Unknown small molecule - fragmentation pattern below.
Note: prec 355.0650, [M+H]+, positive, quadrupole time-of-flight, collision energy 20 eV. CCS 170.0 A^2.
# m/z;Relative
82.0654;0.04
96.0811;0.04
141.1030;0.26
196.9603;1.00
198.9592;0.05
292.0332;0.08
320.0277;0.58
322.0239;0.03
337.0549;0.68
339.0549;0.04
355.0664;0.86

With [M+H]+ as the ion type, we get M = 355.0650 - 1.0073 = 354.0577.
The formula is C15H19BrN2O3 (-0.5 ppm, RDBE 7).
Fragment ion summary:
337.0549 C15H18BrN2O2+, loss of water (H2O)
320.0277 C15H15BrNO2+, loss of H5NO
292.0332 C14H15BrNO+, loss of CH5NO2
196.9603 C8H6BrO+, loss of C7H14N2O2
141.1030 C7H13N2O+, loss of C8H7BrO2
96.0811 C6H10N+, loss of C9H10BrNO3
82.0654 C5H8N+, loss of C10H12BrNO3
Substructure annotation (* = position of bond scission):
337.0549 *C1(CC(N)=O)CCCN(C(=O)c2cccc(Br)c2C)C1
320.0277 *C(=O)CC1(*)CCCN(C(=O)c2cccc(Br)c2C)C1
292.0332 *CC1(*)CCCN(C(=O)c2cccc(Br)c2C)C1
196.9603 *C(=O)c1cccc(Br)c1C
The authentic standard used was 2-[1-(3-bromo-2-methylbenzoyl)-3-hydroxypiperidin-3-yl]acetamide, C15H19BrN2O3, SMILES Cc1c(Br)cccc1C(=O)N1CCCC(O)(CC(N)=O)C1.
